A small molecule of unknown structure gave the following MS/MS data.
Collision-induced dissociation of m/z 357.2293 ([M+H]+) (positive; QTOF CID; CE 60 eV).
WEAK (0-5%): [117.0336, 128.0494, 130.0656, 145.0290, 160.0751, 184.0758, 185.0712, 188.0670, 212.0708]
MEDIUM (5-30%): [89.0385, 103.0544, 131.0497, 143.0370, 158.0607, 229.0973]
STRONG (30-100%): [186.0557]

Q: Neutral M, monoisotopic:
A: 356.2212
Q: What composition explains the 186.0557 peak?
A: C11H8NO2+
Q: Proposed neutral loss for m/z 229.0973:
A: C7H16N2
Q: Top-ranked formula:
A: C20H28N4O2
Q: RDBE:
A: 9
Q: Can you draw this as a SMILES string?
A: CN1CCN(CCNC(=O)c2cn(C)c(=O)c3ccccc23)CC1(C)C
